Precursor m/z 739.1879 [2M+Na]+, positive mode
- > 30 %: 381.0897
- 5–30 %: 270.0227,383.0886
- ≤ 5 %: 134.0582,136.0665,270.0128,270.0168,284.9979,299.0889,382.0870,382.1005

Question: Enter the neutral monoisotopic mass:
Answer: 358.0999
Question: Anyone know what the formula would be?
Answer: C15H19FN2O5S
Question: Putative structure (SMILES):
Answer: CC(NS(=O)(=O)c1ccc(F)cc1)C(=O)NC1(CC(=O)O)CCC1
Question: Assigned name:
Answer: 2-{1-[2-(4-fluorobenzenesulfonamido)propanamido]cyclobutyl}acetic acid
Question: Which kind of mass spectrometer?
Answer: Bruker timsTOF Pro 2
Question: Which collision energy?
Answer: 60 eV
Question: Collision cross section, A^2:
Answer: 258.4
